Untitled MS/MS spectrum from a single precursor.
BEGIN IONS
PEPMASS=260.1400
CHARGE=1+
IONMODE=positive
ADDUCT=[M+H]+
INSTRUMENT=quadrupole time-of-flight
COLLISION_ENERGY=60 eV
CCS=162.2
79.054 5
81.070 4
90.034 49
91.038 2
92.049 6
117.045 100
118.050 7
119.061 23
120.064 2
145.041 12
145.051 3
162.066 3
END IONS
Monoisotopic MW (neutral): 259.1321. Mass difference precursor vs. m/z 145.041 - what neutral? C6H13NO. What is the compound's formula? C14H17N3O2. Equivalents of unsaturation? 8. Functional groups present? amide, alcohol, benzene ring, imidazole. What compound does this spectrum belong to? N-(3-hydroxycyclohexyl)-1H-1,3-benzodiazole-5-carboxamide. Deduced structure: O=C(NC1CCCC(O)C1)c1ccc2[nH]cnc2c1.
